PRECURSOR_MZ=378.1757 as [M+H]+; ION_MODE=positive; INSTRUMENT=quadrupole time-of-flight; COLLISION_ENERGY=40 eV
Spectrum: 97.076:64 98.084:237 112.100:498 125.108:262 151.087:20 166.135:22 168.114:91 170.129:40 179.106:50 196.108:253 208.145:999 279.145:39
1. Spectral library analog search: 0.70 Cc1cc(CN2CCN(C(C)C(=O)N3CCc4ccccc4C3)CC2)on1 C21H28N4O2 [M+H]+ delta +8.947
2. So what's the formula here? C15H22F3N5O3
3. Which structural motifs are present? amide; imide; tertiary amine; urea; piperazine; trifluoromethyl
4. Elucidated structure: CC(C(=O)NC(=O)NCC(F)(F)F)N1CCN(Cc2cc(C)on2)CC1
